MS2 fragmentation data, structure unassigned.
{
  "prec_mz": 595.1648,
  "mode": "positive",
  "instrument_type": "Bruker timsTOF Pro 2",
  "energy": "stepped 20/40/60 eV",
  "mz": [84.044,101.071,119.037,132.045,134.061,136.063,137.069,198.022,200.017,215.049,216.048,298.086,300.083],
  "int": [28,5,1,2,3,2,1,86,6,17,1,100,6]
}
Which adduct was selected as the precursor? [2M+H]+
Elemental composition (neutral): C12H15N3O4S
What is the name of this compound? 2-methanesulfonamido-N-(5-oxopyrrolidin-3-yl)benzamide
Output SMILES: CS(=O)(=O)Nc1ccccc1C(=O)NC1CNC(=O)C1
